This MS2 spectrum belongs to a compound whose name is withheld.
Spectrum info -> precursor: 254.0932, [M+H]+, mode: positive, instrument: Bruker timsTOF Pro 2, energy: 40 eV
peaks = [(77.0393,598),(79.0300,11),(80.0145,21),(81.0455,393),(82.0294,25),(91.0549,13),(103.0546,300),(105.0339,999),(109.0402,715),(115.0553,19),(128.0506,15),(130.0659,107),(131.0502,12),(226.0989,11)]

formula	C14H11N3O2
groups	benzene ring
smiles	n1oc(-c2ccccc2)cc1Cn1ncccc1=O
name	2-[(5-phenyl-1,2-oxazol-3-yl)methyl]-2,3-dihydropyridazin-3-one
